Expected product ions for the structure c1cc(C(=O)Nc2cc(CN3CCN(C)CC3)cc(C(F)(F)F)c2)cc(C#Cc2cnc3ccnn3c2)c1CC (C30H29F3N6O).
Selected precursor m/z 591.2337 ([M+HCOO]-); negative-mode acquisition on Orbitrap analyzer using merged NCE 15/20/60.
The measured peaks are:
mz,intensity
200.0319,51
245.0949,30
246.1028,86
445.1285,27
446.1343,56
545.2265,999
